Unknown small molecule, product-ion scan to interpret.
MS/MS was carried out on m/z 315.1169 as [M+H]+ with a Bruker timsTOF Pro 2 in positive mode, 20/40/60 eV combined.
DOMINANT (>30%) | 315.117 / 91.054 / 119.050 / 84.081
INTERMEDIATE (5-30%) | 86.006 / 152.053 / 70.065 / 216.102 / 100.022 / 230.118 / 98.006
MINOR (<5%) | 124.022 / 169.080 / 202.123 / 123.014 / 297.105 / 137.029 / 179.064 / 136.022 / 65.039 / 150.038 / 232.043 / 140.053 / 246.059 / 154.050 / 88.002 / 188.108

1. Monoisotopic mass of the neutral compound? 314.1089
2. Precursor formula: C17H19N2O2S+
3. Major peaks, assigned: 119.050 C8H7O+, 91.054 C7H7+, 84.081 C5H10N+
4. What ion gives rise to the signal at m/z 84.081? C5H10N+
5. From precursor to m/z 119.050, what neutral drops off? C9H12N2OS
6. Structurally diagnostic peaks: 91.054 = benzyl/tropylium, 84.081 = tetrahydropyridinium (piperidine type)
7. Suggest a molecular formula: C17H18N2O2S
8. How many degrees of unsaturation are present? 10
9. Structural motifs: amide, benzene ring, piperidine, thiazole
10. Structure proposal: O=C(C1Cc2ccccc2O1)N1CCCCC1c1nccs1
